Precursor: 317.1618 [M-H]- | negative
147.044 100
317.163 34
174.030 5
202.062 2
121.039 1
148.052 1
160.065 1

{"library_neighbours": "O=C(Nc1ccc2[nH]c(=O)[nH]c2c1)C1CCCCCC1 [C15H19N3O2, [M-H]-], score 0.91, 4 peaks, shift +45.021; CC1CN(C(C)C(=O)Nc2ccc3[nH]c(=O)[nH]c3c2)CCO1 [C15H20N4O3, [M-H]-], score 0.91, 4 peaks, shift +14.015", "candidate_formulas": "C16H22N4O3 (-0.4 ppm), C12H26F3N2O2P (+2.1 ppm), C11H25F3N4OS (-3.3 ppm), C14H21F3N4O (+7.3 ppm), C14H19FN8 (-8.2 ppm); 24 CHNOPSFCl formulas within 10 ppm", "formula": "C16H22N4O3", "fragments": "174.030 C8H4N3O2-", "smiles": "CC1CN(C(C)C(=O)Nc2ccc3[nH]c(=O)[nH]c3c2)CC(C)O1", "instrument": "Bruker timsTOF Pro 2", "collision_energy": "40 eV", "ccs": "182.7"}
